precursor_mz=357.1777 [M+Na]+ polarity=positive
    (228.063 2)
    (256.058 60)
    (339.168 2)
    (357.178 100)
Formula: C18H26N2O4
Smiles: CCCN(CCC)C(=O)C(CCC(=O)O)NC(=O)c1ccccc1
Name: proglumide
Instrument: Orbitrap ID-X
Collision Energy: NCE 20
